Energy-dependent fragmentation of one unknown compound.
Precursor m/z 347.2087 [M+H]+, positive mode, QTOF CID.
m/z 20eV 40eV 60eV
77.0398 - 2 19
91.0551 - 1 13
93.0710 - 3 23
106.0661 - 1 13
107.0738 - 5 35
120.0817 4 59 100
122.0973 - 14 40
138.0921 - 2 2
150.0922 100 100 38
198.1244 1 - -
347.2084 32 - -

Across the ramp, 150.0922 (C9H12NO+) is the base peak at the low end and 120.0817 (C8H10N+) at the high end.
Question: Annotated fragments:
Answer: 150.0922 C9H12NO+; 122.0973 C8H12N+; 120.0817 C8H10N+; 107.0738 C7H9N+; 106.0661 C7H8N+; 91.0551 C7H7+
Question: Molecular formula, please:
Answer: C18H26N4O3
Question: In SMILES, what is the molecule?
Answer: COc1nc(C)cc(C)c1CN1CCCC(O)(Cc2nc(C)no2)C1
Question: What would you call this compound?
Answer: 1-[(2-methoxy-4,6-dimethylpyridin-3-yl)methyl]-3-[(3-methyl-1,2,4-oxadiazol-5-yl)methyl]piperidin-3-ol
